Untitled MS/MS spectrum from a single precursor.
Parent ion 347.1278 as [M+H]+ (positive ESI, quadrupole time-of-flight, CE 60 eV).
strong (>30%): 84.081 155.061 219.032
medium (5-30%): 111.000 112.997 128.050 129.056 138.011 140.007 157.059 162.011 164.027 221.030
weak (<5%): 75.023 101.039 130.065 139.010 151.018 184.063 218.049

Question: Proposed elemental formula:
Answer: C17H19ClN4O2
Question: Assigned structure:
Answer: Cc1cn(-c2ccccc2Cl)nc1C(=O)NC1CCCCNC1=O
Question: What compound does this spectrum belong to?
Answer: 1-(2-chlorophenyl)-4-methyl-N-(2-oxoazepan-3-yl)-1H-pyrazole-3-carboxamide
